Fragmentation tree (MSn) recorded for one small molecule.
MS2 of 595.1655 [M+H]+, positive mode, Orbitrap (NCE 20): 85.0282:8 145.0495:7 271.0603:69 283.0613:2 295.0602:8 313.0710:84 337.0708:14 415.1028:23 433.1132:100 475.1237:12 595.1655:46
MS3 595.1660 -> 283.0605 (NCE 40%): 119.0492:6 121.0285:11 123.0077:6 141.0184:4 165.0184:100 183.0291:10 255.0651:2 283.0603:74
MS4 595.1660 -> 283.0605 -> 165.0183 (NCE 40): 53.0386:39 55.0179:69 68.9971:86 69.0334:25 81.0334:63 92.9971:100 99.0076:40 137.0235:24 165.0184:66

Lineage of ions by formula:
C27H31O15+ -(C11H20O10)-> C16H11O5+
1. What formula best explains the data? C27H30O15
2. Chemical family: Flavonoid glycosides
3. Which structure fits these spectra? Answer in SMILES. C1(O)C(O)C(CO)OC(c2c(O)cc(O)c3c(=O)cc(-c4ccc(O)cc4)oc23)C1OC1OC(CO)C(O)C(O)C1O
4. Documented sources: Cannabis sativa, Trollius ledebouri and 1 more
